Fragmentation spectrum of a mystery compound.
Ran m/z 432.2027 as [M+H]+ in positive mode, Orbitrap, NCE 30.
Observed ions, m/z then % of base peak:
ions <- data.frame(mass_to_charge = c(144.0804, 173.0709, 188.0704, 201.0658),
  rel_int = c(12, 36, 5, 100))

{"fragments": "201.0658 C11H9N2O2+; 173.0709 C10H9N2O+; 144.0804 C10H10N+", "formula": "C24H25N5O3", "rdbe": "15", "class": "Organic acids and derivatives > Carboxylic acids and derivatives", "groups": "amide, benzene ring, indole, pyrimidine", "name": "(2S)-N-[2-(1H-indol-3-yl)ethyl]-2-[2-(4-oxoquinazolin-3-yl)propanoylamino]propanamide", "smiles": "CC(NC(=O)C(C)n1cnc2ccccc2c1=O)C(=O)NCCc1c[nH]c2ccccc12"}
